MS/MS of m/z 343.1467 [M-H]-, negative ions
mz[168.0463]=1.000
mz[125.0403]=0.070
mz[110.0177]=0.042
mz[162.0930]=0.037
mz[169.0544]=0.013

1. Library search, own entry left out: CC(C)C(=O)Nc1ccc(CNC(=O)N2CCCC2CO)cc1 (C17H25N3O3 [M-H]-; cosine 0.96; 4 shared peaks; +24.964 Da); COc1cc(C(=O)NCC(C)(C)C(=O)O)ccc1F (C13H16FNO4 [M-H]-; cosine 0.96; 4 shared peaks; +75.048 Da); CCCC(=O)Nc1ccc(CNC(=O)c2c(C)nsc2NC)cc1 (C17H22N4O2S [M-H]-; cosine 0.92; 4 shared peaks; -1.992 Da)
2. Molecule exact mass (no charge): 344.1536
3. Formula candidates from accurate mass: C19H21FN2O3 (+1.0 ppm), C16H25ClF4O (+2.8 ppm), C11H20N8O5 (-4.9 ppm), C17H20F4N2O (+8.1 ppm); 60 CHNOPSFCl formulas within 10 ppm
4. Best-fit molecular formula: C19H21FN2O3
5. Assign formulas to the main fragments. 168.0463 C8H7FNO2-; 162.0930 C10H12NO-; 125.0403 C7H6FO-; 110.0177 C6H3FO-
6. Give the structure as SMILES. COc1cc(C(=O)NCc2ccc(NC(=O)C(C)C)cc2)ccc1F
7. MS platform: Bruker timsTOF Pro 2
8. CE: 40 eV
9. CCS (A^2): 190.2
